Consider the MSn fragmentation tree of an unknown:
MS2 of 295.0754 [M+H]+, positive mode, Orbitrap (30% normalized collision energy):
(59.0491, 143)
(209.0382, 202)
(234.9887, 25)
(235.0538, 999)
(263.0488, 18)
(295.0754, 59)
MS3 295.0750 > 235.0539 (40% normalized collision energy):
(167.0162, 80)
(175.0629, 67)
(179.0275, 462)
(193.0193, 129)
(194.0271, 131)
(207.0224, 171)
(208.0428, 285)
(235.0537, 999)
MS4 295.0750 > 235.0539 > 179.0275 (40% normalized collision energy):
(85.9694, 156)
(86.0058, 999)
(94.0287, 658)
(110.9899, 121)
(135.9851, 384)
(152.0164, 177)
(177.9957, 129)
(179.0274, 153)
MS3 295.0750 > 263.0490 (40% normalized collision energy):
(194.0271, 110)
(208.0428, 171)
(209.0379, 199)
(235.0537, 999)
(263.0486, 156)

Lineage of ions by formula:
C13H15N2O4S+ -(C2H4O2)-> C11H11N2O2S+ -(C3H4O)-> C8H7N2OS+
C13H15N2O4S+ -(CH4O)-> C12H11N2O3S+
{"formula": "C13H14N2O4S", "smiles": "COC(C)C(=O)Nc1nc2cc3c(cc2s1)OCCO3"}
